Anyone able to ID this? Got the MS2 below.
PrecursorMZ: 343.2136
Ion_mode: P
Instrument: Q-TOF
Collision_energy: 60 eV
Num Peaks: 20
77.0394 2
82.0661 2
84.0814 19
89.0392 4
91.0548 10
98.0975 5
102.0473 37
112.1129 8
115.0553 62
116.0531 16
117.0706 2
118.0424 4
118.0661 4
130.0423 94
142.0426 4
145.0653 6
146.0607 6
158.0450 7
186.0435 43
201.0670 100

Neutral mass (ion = [M+H]+): 343.2136 - 1.0073 = 342.2063 Da.
Formula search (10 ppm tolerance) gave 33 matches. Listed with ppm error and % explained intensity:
C19H26N4O2 +2.2 ppm, 95%
C14H27ClN8 +4.7 ppm, 77%
C14H26F4N4O +6.0 ppm, 51%
C12H23FN10O +6.7 ppm, 85%
C19H26N4O2 accounts for m/z 186.0435 as C10H6N2O2+, something the runner-up C12H23FN10O cannot do.
Given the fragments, C19H26N4O2 is the most plausible formula (+2.2 ppm; RDBE 9).
Diagnostic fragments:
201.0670 C11H9N2O2+, loss of C8H18N2
186.0435 C10H6N2O2+, loss of C9H21N2
118.0424 C6H4N3+, loss of C13H23NO2
112.1129 C7H14N+, loss of C12H13N3O2
98.0975 C6H12N+, loss of C13H15N3O2
91.0548 C7H7+, loss of C12H20N4O2
84.0814 C5H10N+, loss of C14H17N3O2
Likely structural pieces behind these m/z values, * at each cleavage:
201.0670 *C(=O)c1cc(-c2ccccc2OC)n[nH]1
186.0435 *Oc1ccccc1-c1cc(C(*)=O)[nH]n1
112.1129 *CC1(N(C)C)CCC1
98.0975 *C1(N(C)C)CCC1
Output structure COc1ccccc1-c1cc(C(=O)N(C)CC2(N(C)C)CCC2)[nH]n1, formula C19H26N4O2.
